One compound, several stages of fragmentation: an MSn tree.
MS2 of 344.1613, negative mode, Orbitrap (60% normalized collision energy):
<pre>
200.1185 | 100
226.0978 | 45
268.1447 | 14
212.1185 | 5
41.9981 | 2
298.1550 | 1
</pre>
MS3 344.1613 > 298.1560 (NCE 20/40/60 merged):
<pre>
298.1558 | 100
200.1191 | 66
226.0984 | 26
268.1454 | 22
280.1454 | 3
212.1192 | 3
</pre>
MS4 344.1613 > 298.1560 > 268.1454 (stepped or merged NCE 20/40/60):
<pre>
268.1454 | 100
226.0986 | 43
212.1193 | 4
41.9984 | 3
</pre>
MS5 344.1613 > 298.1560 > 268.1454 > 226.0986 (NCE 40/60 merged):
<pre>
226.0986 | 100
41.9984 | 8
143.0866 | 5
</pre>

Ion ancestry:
C18H22N3O4- -(CH2O2)-> C17H20N3O2- -(CH2O)-> C16H18N3O- -(C3H6)-> C13H12N3O-
What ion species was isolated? [M+HCOO]-
Which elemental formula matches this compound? C17H21N3O2
Tentative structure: Cc1cc(C)c(-c2cc(NC(=O)C3CCOC3)n[nH]2)cc1C
